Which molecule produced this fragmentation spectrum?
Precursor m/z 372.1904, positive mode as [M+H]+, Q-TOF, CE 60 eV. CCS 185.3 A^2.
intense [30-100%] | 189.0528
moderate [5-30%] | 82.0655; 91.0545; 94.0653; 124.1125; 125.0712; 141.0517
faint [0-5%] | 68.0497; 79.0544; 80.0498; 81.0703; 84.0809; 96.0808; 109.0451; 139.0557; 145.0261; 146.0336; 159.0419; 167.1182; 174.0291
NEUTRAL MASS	371.1821
PRECURSOR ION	C18H25F3N3O2+
FORMULA	C18H24F3N3O2
SMILES	COc1ccc(CNC(=O)NC2CC(C)N(C3CC3)C2)c(C(F)(F)F)c1
NAME	3-(1-cyclopropyl-5-methylpyrrolidin-3-yl)-1-{[4-methoxy-2-(trifluoromethyl)phenyl]methyl}urea
